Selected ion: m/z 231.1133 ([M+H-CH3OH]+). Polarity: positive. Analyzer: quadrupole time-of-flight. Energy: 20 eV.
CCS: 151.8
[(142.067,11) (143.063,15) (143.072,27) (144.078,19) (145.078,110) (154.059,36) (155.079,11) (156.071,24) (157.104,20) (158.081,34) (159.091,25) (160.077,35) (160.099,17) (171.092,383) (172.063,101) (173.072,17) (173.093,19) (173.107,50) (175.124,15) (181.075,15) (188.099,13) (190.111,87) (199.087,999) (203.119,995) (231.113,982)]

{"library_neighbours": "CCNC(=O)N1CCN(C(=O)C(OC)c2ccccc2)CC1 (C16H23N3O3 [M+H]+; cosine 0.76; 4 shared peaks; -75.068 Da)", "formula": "C14H18N2O3", "fragments": "203.119 C12H15N2O+, 199.087 C12H11N2O+, 172.063 C10H8N2O+, 171.092 C11H11N2+, 145.078 C9H9N2+", "neutral_losses": "CO (carbon monoxide) to 203.119, CH4O (methanol) to 199.087", "groups": "amide; methoxy; benzene ring; indole", "name": "2-methoxy-N-[1-(2-methoxyethyl)-1H-indol-5-yl]acetamide", "smiles": "COCCn1ccc2cc(NC(=O)COC)ccc21"}
